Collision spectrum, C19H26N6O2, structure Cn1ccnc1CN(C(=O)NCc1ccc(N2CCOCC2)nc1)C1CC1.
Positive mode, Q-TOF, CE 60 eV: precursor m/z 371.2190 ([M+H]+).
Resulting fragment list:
(85.052 15.4) | (92.050 7.3) <C6H6N+> | (95.061 100.0) <C5H7N2+> | (105.058 13.3) <C7H7N+> | (106.065 30.1) | (132.069 46.9) <C8H8N2+> | (177.103 96.6) <C10H13N2O+>
